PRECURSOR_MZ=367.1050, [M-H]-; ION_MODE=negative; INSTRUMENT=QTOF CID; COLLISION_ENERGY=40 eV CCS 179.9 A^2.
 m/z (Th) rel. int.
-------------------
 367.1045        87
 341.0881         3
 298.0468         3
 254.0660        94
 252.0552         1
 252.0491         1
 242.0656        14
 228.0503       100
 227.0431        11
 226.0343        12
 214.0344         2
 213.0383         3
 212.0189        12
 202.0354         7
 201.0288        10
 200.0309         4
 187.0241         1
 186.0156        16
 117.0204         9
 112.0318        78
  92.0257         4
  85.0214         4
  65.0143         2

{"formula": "C14H12F4N8", "smiles": "c1(F)cnc(N2CCN(c3nc(C(F)(F)F)nc4[nH]cnc34)CC2)nc1"}
